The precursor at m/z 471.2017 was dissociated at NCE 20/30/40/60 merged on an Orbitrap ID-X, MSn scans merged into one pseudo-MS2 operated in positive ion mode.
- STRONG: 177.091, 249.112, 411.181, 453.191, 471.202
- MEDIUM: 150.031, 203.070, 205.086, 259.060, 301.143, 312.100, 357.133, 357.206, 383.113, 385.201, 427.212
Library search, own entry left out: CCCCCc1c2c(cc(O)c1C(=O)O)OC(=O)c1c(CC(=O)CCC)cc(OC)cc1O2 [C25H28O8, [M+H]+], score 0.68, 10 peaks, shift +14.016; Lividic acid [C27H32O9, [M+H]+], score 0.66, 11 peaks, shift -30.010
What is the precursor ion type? [M+H]+
Uncharged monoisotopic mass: 470.1941
Best-fit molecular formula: C26H30O8
Formula, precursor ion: C26H31O8+
Assign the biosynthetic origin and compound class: Polyketides / Aromatic polyketides / Depsidones
Can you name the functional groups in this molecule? carboxylic acid; lactone; ketone; phenol; benzene ring
Resolved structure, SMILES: CCCCCC(=O)Cc1cc(O)cc2c1C(=O)Oc1cc(O)c(C(=O)O)c(CCCCC)c1O2
Substance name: Physodic acid
Best-known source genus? Hypogymnia
